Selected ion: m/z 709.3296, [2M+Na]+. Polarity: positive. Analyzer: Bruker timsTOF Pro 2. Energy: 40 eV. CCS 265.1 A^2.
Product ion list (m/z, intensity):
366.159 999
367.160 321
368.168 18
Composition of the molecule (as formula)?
C19H22FN3O2
Annotated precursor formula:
C38H44F2N6NaO4+
MS2 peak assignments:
366.159 C19H22FN3NaO2+
